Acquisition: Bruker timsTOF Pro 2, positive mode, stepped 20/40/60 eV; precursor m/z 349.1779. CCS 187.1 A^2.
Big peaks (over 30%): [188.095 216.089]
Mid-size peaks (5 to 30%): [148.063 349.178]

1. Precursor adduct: [M+H]+
2. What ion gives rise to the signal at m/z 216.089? C10H10N5O+
3. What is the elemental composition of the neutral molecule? C19H20N6O
4. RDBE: 13
5. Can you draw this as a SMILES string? O=C(CNc1ncnc2c1ncn2C1CC1)N1CCCc2ccccc21
6. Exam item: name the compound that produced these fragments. 2-[(9-cyclopropyl-9H-purin-6-yl)amino]-1-(1,2,3,4-tetrahydroquinolin-1-yl)ethan-1-one
